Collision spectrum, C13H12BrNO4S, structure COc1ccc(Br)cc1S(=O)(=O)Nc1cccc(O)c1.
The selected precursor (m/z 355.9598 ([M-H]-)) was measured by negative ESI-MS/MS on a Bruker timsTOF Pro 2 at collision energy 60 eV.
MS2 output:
```
(78.9194, 100%) "Br-"
(108.0462, 21%) "C6H6NO-"
(107.0387, 17%) "C6H5NO-"
```
Ion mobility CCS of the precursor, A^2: 166.9
